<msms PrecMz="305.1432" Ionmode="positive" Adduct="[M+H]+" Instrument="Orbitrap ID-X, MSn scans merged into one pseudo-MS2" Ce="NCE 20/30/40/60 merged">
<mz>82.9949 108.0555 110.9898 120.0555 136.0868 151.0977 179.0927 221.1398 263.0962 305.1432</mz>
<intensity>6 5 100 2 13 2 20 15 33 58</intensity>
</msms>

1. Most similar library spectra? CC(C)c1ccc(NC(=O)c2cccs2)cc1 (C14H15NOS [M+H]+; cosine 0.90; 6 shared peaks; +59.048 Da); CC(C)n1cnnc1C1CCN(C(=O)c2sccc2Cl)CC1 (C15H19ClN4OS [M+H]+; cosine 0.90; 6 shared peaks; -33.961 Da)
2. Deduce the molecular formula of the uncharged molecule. C15H20N4OS
3. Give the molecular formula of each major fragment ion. 263.0962 C12H15N4OS+, 221.1398 C11H17N4O+, 179.0927 C8H11N4O+, 136.0868 C7H10N3+, 110.9898 C5H3OS+
4. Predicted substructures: amide, piperidine, thiophene
5. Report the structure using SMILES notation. CC(C)n1cnnc1C1CCN(C(=O)c2cccs2)CC1
6. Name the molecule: 4-[4-(PROPAN-2-YL)-4H-1,2,4-TRIAZOL-3-YL]-1-(THIOPHENE-2-CARBONYL)PIPERIDINE
